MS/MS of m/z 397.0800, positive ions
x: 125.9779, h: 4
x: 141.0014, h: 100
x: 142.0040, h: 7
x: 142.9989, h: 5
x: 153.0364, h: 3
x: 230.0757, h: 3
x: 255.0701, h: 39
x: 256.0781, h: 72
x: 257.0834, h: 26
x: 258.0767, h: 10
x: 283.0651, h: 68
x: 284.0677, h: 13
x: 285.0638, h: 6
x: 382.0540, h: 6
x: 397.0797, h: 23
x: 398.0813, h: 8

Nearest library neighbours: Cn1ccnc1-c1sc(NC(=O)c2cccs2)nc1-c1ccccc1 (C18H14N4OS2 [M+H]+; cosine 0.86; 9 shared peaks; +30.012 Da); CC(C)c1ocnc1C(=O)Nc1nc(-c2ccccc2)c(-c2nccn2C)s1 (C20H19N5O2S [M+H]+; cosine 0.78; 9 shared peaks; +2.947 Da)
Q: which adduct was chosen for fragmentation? [M+H]+
Which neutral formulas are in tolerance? C19H16N4O2S2 (+3.2 ppm), C15H21FO7S2 (+3.7 ppm), C17H7F3N8O (+8.2 ppm); 223 CHNOPSFCl formulas within 10 ppm
What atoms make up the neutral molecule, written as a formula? C19H16N4O2S2
Parent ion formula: C19H17N4O2S2+
Interpreted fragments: 382.0540 C18H14N4O2S2+, 283.0651 C14H11N4OS+, 255.0701 C13H11N4S+, 141.0014 C6H5O2S+
Functional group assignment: amide, methoxy, benzene ring, thiophene, imidazole, thiazole
Suggested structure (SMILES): COc1ccsc1C(=O)Nc1nc(-c2ccccc2)c(-c2nccn2C)s1
Instrument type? Bruker timsTOF Pro 2
Energy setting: 40 eV
CCS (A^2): 195.5
